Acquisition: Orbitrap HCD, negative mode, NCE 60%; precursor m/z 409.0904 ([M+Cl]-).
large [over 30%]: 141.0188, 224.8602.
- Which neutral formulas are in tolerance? C16H22O10 (-0.8 ppm), C11H19N8O5P (-1.6 ppm), C21H18N4OS (+2.3 ppm); 58 CHNOPSFCl formulas within 5 ppm
- Composition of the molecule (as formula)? C16H22O10
- Precursor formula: C16H22ClO10-
- Exercise: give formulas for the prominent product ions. 141.0188 C6H5O4-
- Structural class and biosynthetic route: Terpenoids / Monoterpenoids
- Can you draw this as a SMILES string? C=CC1C(OC2OC(CO)C(O)C(O)C2O)OC=C2C(=O)OCCC21O
- Best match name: Swertiamarin
